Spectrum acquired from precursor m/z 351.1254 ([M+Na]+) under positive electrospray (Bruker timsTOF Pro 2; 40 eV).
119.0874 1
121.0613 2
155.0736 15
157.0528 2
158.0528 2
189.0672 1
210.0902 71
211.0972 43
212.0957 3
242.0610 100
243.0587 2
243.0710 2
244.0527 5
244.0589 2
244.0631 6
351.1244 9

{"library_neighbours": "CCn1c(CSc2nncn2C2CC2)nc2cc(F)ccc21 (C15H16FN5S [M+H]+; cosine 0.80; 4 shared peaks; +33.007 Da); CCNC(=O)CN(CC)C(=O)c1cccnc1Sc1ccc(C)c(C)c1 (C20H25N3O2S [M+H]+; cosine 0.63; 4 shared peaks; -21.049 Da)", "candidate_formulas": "C17H20N4OS (+1.2 ppm), C15H25N2O2PS (-3.8 ppm), C19H18F2N2O (-7.7 ppm), C11H25ClN4O3S (+7.9 ppm); 51 CHNOPSFCl formulas within 10 ppm", "formula": "C17H20N4OS", "precursor_ion": "C17H20N4NaOS+", "fragments": "244.0527 C12H10N3OS+; 242.0610 C12H13NNaOS+", "groups": "lactam, thioether, benzene ring", "smiles": "Cc1ccc(N2CCCC(Sc3nncn3C3CC3)C2=O)cc1"}
